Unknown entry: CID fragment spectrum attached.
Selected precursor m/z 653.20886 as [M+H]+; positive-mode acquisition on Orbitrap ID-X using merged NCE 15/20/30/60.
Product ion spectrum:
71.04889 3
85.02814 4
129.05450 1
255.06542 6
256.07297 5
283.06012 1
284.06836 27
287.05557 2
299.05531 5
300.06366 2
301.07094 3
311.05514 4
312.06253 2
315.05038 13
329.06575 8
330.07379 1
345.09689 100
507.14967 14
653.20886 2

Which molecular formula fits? C30H36O16. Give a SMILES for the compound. COc1cc(-c2cc(=O)c3c(O)cc(OC4OC(COC5OC(C)C(O)C(O)C5O)C(O)C(O)C4O)cc3o2)cc(OC)c1OC.
